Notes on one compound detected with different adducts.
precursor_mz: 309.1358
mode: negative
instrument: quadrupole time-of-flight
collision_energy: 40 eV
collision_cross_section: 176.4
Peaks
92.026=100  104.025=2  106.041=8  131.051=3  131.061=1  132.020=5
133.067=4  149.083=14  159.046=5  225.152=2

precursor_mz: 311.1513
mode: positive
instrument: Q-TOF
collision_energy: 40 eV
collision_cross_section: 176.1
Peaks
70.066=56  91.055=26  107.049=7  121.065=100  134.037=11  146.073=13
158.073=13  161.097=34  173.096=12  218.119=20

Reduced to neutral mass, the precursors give 310.1431 from 309.1358 as [M-H]-; 310.1440 from 311.1513 as [M+H]+.
{"formula": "C17H18N4O2", "fragments": "from the [M-H]- precursor, 159.046 C10H7O2-, 149.083 C7H9N4-, 132.020 C6H2N3O-, 106.041 C5H4N3-, 92.026 C4H2N3-", "smiles": "COc1cccc(C2CCCN2C(=O)Cn2ccnc2C#N)c1"}
